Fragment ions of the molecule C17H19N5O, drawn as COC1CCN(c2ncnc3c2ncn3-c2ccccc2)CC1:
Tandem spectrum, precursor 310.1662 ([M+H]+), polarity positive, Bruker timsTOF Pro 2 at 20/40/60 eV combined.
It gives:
above 30% of base peak: 224.094, 278.141, 310.168
5-30%: 168.056, 195.068, 197.083, 250.110
below 5%: 141.045
